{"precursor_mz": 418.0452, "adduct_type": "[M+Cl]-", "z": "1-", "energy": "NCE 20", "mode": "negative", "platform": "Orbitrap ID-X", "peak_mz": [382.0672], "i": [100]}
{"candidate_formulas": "C11H13N9O5S (-0.6 ppm), C19H17N3O2S2 (-1.1 ppm), C12H20ClFN5O2PS (+2.6 ppm); 77 CHNOPSFCl formulas within 5 ppm", "formula": "C19H17N3O2S2", "fragments": "382.0672 C19H16N3O2S2-", "smiles": "CC(C)S(=O)(=O)c1ccc2nccc(Nc3ccc4scnc4c3)c2c1"}
